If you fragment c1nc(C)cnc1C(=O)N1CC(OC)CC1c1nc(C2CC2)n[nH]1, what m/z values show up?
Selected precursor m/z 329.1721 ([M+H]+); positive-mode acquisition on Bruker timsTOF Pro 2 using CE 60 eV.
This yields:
- ABUNDANT (> 30 %): 93.0450
- LESS ABUNDANT (5–30 %): 66.0341, 78.0339, 120.0562, 160.0871, 176.0826
- LOW ABUNDANCE (≤ 5 %): 107.0605, 133.0768
CCS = 181.6
